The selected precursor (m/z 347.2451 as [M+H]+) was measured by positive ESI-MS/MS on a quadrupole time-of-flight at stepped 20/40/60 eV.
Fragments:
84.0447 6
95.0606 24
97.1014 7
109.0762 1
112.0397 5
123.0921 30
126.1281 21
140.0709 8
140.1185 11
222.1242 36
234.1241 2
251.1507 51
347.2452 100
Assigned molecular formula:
C19H30N4O2
Deduced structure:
Cc1[nH]ncc1CCCNC(=O)C1CC(=O)N(C2CCC(C)CC2)C1
